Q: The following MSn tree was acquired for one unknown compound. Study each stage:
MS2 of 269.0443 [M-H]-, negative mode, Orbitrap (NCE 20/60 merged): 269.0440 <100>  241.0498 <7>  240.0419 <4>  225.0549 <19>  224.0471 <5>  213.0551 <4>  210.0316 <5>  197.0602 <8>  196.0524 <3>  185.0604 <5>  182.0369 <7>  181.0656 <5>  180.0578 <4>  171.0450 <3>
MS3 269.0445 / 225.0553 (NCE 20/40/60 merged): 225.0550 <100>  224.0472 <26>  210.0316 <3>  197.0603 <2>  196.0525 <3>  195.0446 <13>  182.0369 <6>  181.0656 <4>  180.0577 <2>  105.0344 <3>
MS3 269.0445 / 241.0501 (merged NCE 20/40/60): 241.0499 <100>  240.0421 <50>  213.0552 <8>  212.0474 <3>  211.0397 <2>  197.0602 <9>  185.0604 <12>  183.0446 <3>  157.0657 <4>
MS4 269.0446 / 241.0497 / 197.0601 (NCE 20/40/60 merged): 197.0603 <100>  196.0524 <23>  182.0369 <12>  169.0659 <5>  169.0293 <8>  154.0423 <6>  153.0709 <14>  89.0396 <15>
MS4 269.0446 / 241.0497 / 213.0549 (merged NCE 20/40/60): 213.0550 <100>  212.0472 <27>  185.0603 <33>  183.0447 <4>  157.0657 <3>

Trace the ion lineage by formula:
C15H9O5-, minus CO2 gives C14H9O3-
C15H9O5-, minus CO gives C14H9O4-, minus CO2 gives C13H9O2-
C15H9O5-, minus CO gives C14H9O4-, minus CO gives C13H9O3-
Suggest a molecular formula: C15H10O5
Compound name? emodin
Propose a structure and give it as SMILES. Cc1cc(O)c2c(c1)C(=O)c1cc(O)cc(O)c1C2=O
